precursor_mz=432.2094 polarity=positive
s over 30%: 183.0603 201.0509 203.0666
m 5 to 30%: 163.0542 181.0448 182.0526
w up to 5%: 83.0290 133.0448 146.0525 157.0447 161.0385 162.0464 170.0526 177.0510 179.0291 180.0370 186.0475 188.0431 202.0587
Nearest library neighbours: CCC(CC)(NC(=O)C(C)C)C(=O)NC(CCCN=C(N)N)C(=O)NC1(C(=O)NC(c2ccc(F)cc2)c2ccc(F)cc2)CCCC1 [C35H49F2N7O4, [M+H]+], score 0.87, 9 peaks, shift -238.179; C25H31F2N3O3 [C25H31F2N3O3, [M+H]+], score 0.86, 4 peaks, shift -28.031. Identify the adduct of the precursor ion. [M+H]+. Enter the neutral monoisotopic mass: 431.2020. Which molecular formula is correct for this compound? C23H27F2N3O3. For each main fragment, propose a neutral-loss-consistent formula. 203.0666 C13H9F2+, 201.0509 C13H7F2+, 183.0603 C13H8F+, 181.0448 C13H6F+, 163.0542 C13H7+. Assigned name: N-({4-[bis(4-fluorophenyl)methyl]piperazin-1-yl}carbonyl)-L-valine. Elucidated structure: CC(C)C(NC(=O)N1CCN(C(c2ccc(F)cc2)c2ccc(F)cc2)CC1)C(=O)O. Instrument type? Orbitrap ID-X, MSn scans merged into one pseudo-MS2. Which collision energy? merged NCE 15/20/40/60.
